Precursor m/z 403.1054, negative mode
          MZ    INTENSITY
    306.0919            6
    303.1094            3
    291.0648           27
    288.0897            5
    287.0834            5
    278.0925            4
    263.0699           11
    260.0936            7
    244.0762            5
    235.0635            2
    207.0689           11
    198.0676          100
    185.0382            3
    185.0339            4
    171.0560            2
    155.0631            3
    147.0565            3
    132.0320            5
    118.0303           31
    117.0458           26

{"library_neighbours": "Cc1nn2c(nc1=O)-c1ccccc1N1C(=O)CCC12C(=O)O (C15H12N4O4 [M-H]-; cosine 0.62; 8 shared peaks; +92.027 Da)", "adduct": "[M-H]-", "formula": "C21H16N4O5", "groups": "carboxylic acid, lactam, methoxy, benzene ring", "smiles": "COc1ccc(-c2nn3c(nc2=O)-c2ccccc2N2C(=O)CCC23C(=O)O)cc1", "instrument": "Bruker timsTOF Pro 2", "collision_energy": "40 eV", "ccs": "197.3"}
